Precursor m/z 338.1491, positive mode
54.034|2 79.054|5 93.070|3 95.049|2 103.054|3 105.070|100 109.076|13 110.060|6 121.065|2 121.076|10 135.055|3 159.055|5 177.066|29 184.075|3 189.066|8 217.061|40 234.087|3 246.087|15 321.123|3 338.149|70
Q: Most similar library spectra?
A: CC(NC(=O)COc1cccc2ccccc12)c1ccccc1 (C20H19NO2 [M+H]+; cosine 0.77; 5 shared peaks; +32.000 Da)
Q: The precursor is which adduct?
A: [M+H]+
Q: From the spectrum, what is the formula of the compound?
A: C19H19N3O3
Q: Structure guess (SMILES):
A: Cc1ccc(CNC(=O)COc2cc(=O)n3cccc(C)c3n2)cc1
Q: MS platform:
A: Orbitrap ID-X
Q: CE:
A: merged NCE 15/20/30/60
